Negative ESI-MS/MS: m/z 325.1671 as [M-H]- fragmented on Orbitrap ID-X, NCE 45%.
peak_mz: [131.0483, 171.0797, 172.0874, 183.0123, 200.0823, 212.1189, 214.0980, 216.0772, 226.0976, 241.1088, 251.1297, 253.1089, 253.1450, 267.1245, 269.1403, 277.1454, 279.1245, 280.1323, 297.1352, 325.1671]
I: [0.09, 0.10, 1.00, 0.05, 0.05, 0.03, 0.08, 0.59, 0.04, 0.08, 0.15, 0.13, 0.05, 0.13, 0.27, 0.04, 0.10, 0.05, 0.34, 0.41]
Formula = C18H22N4O2
Smiles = O=C(c1ccnc2nc(CC3CC3)[nH]c12)N1CCOCC12CCC2
